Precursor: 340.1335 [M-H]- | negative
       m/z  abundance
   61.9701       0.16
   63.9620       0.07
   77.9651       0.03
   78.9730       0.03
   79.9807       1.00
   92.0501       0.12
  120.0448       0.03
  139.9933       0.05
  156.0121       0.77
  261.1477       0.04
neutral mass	341.1409
formula	C15H23N3O4S
fragments	156.0121 C6H6NO2S-; 79.9807 H2NO2S-; 61.9701 NOS-
rdbe	6
class	Benzenoids > Benzene and substituted derivatives > Benzenesulfonamides
smiles	CCN1CCCC1CNC(=O)c1cc(S(N)(=O)=O)ccc1OC
name	Levosulpiride
instrument	Orbitrap ID-X
collision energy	NCE 60
